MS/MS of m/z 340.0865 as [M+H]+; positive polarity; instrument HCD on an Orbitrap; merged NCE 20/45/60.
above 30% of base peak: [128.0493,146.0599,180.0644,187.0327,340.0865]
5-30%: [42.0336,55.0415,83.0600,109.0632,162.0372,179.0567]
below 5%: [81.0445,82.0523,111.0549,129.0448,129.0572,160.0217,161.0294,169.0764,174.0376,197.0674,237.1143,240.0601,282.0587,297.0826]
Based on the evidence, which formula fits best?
C16H13N5O2S
Predicted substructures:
benzene ring, pyridine, imidazole, pyrimidine
Structure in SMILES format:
Cn1c(Sc2ccc3ccccc3n2)nc2c1c(=O)[nH]c(=O)n2C
